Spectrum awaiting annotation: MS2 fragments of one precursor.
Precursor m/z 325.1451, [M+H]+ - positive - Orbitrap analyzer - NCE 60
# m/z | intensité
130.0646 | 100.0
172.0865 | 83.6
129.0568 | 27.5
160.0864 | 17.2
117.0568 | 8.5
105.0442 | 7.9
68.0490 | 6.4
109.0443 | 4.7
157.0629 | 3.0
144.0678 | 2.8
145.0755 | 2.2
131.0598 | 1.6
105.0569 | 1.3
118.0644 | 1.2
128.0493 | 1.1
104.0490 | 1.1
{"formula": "C18H17FN4O", "smiles": "Cn1nc(-c2ccccn2)cc1CNC(=O)Cc1ccc(F)cc1"}
